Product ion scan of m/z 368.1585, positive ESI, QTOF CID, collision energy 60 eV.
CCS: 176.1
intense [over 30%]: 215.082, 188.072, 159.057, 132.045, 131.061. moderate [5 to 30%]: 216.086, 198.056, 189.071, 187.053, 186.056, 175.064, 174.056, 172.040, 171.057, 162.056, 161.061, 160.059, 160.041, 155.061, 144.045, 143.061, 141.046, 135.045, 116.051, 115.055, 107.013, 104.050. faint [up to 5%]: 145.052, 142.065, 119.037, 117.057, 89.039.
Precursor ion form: [M+H]+
Neutral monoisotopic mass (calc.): 367.1508
Ion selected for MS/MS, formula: C18H21F3N3O2+
Exercise: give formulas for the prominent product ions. 215.082 C12H11N2O2+; 198.056 C12H8NO2+; 186.056 C11H8NO2+; 172.040 C10H6NO2+; 135.045 C8H7O2+; 107.013 C6H3O2+; 89.039 C7H5+
Give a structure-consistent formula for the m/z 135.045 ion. C8H7O2+
Precursor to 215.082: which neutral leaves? C6H10F3N
What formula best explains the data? C18H20F3N3O2
Can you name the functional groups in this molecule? tertiary amine; benzene ring; piperidine; pyrazole; trifluoromethyl
What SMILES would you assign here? FC(F)(F)C1CCCN(Cc2c[nH]nc2-c2ccc3c(c2)OCCO3)C1
